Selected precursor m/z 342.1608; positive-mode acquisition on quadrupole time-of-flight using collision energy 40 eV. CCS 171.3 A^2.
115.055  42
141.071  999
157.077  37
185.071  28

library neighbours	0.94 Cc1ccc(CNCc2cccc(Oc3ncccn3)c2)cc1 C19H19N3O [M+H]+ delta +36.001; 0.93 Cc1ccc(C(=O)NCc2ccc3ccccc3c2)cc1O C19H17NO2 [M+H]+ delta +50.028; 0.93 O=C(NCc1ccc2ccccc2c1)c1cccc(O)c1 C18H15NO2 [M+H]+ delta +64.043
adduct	[M+H]+
formula	C22H19N3O
rdbe	15
smiles	O=C(Cc1ccc(-n2cccn2)cc1)NCc1ccc2ccccc2c1
name	N-[(naphthalen-2-yl)methyl]-2-[4-(1H-pyrazol-1-yl)phenyl]acetamide
